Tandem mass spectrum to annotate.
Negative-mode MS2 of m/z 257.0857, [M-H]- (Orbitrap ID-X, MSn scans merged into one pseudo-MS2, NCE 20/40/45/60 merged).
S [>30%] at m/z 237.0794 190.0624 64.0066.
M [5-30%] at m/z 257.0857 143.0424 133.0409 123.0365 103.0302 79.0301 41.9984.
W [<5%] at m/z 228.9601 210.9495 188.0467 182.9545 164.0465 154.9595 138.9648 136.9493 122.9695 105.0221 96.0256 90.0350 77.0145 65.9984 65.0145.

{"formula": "C10H12F2N4O2", "smiles": "Cn1c(NCC(C)(F)F)c(C#N)c(=O)n(C)c1=O"}
